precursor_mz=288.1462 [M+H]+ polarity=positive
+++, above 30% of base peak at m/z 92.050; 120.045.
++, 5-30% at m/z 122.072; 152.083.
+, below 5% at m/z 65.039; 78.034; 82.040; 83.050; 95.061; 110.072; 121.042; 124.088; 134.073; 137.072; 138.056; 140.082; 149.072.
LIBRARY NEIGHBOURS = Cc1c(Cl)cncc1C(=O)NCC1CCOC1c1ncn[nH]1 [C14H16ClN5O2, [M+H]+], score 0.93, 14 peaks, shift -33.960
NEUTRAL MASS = 287.1382
FORMULA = C14H17N5O2
FRAGMENTS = 122.072 C6H8N3+, 120.045 C7H6NO+, 92.050 C6H6N+
NAME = 2-methyl-N-{[(2S,3S)-2-(1H-1,2,4-triazol-5-yl)oxolan-3-yl]methyl}pyridine-3-carboxamide
SMILES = N(CC1CCOC1c1ncn[nH]1)C(=O)c1cccnc1C
INSTRUMENT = Bruker timsTOF Pro 2
COLLISION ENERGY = 40 eV
CCS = 167.4
